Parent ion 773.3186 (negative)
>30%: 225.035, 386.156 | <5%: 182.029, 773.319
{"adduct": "[2M-H]-", "neutral_mass": "387.1617", "formula": "C20H25N3O3S", "fragments": "182.029 C8H8NO2S-", "smiles": "CC(NC(=O)N1CCC(c2ccccc2)CC1)c1cccc(S(N)(=O)=O)c1", "instrument": "Bruker timsTOF Pro 2", "collision_energy": "20/40/60 eV combined", "ccs": "263.6"}
